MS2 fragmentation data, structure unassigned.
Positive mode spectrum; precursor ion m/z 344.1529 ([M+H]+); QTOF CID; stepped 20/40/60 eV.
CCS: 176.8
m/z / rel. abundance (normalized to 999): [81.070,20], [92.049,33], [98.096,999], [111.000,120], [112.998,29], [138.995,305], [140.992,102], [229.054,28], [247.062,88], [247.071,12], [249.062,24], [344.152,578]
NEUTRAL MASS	343.1451
PRECURSOR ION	C19H23ClN3O+
FRAGMENTS	247.062 C13H12ClN2O+, 138.995 C7H4ClO+, 111.000 C6H4Cl+, 98.096 C6H12N+, 92.049 C6H6N+
FORMULA	C19H22ClN3O
RDBE	10
GROUPS	amide; secondary amine; benzene ring; pyridine; aryl chloride
SMILES	O=C(c1ccccc1Cl)N(Cc1ccccn1)C1CCCNCC1
